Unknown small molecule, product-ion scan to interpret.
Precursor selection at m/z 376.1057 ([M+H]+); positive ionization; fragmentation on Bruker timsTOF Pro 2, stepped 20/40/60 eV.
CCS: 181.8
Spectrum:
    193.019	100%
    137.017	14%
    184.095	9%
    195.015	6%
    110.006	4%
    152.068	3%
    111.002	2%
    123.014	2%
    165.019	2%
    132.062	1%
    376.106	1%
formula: C14H16F3N5O2S
smiles: COC1(C(F)(F)F)CCN(C(=O)Nc2c[nH]nc2-c2nccs2)CC1
